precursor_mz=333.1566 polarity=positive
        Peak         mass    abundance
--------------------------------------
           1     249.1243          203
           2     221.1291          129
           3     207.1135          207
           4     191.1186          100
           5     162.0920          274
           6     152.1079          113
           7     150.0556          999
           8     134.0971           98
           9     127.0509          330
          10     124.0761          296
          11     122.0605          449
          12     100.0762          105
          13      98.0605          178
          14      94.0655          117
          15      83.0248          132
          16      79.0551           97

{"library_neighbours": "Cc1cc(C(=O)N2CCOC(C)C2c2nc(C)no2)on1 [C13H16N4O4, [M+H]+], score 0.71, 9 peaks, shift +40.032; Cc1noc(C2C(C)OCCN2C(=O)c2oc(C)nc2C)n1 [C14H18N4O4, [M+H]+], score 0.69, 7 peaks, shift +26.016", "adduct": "[M+H]+", "formula": "C16H20N4O4", "groups": "amide; morpholine", "smiles": "Cc1noc(C2CN(C(=O)c3noc4c3CCCC4)CC(C)O2)n1", "instrument": "Bruker timsTOF Pro 2", "collision_energy": "40 eV", "ccs": "175.1"}
